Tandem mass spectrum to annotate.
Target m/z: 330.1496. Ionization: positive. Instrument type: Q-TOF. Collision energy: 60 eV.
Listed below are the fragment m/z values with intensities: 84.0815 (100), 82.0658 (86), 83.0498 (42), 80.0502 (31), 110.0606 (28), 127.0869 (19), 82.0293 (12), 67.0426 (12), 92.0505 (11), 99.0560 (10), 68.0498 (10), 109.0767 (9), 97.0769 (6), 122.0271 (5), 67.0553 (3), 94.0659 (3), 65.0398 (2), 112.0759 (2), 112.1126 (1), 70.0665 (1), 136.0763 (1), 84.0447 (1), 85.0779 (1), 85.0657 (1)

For [M+H]+ the neutral molecule weighs 330.1496 - 1.0073 = 329.1423.
formula_candidates=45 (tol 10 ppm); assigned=C14H23N3O4S; error=+4.2 ppm; rdbe=5
Fragment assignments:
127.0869 C6H11N2O+, loss of C8H13NO3S
109.0767 C6H9N2+, loss of C8H15NO4S
99.0560 C4H7N2O+, loss of C10H17NO3S
84.0815 C5H10N+, loss of C9H14N2O4S; tetrahydropyridinium (piperidine type)
83.0498 C5H7O+, loss of C9H17N3O3S
82.0658 C5H8N+, loss of C9H16N2O4S
80.0502 C5H6N+, loss of C9H18N2O4S
68.0498 C4H6N+, loss of C10H18N2O4S
67.0426 C4H5N+, loss of C10H19N2O4S
Annotated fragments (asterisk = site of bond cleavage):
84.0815 *C1CCN(*)CC1
83.0498 *C1CCOCC1
82.0658 *C1CCN(*)CC1
80.0502 *C1CCN(*)CC1
Solution: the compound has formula C14H23N3O4S and SMILES CCS(=O)(=O)N1CCC(c2nc(C3CCOCC3)no2)CC1.
